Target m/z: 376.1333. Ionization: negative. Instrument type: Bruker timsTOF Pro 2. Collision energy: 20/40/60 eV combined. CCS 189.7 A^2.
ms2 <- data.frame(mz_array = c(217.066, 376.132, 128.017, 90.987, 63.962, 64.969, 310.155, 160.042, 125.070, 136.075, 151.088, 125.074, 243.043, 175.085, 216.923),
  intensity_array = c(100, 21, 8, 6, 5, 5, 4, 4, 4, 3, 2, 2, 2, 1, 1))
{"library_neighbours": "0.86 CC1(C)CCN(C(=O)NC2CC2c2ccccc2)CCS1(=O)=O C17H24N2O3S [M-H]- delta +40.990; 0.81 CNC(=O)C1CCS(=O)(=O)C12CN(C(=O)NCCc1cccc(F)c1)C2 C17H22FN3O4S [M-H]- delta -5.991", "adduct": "[M-H]-", "formula": "C18H23N3O4S", "fragments": "310.155 C18H20N3O2-, 128.017 C5H6NOS-, 125.070 C6H9N2O-, 90.987 C2H3O2S-, 64.969 HO2S-, 63.962 O2S-", "rdbe": "9", "smiles": "CNC(=O)C1CCS(=O)(=O)C12CN(C(=O)NC1Cc3ccccc3C1)C2"}
